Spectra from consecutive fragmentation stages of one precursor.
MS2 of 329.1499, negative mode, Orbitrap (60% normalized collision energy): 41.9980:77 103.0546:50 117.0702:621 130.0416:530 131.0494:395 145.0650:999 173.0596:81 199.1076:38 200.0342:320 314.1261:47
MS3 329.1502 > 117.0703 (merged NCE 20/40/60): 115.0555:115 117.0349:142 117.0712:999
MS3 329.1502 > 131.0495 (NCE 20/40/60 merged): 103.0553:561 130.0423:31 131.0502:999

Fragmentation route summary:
C18H21N2O4- -(C9H12N2O4)-> C9H9-
C18H21N2O4- -(C9H14N2O3)-> C9H7O-
Adduct: [M-H]-
Formula: C18H22N2O4
Smiles: CC(=O)C1=C(O)C(=O)N(CCN2CCOCC2)C1c1ccccc1
Name: 4-Acetyl-3-hydroxy-1-(2-morpholin-4-yl-ethyl)-5-phenyl-1,5-dihydro-pyrrol-2-one
